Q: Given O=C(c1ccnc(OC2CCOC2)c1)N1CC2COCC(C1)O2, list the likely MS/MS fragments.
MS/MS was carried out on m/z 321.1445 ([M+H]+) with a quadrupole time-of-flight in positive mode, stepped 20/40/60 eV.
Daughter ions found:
Abundant, above 30% of base peak: 122.0240, 251.1033, 321.1452 | Less abundant, 5-30%: 94.0291, 128.0710 | Low abundance, below 5%: 66.0342, 71.0493, 96.0448, 156.0660
